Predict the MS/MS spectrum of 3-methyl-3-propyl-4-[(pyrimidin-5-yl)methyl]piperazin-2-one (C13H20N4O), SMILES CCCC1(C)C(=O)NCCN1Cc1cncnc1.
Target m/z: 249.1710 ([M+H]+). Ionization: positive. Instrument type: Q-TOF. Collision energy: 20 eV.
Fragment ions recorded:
221.1767:999[C12H21N4+] 140.1072:392[C8H14NO+] 178.1351:238[C10H16N3+] 249.1714:130[C13H21N4O+] 97.0647:49[C6H9O+] 95.0594:26[C5H7N2+] 177.1377:25[C11H17N2+] 86.0968:24[C5H12N+]
CCS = 157.3
